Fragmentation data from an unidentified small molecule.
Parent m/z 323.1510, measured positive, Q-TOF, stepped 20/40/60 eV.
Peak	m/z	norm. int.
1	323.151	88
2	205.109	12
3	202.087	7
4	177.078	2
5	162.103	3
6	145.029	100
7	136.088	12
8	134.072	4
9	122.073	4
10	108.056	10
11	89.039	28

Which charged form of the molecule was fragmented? [M+H]+
Determine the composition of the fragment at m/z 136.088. C7H10N3+
The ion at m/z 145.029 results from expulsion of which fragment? C9H14N4
What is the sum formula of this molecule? C18H18N4O2
How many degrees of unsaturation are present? 12
Structure, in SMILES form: O=C(c1cc2ccccc2o1)N1CCCN(c2cccnn2)CC1
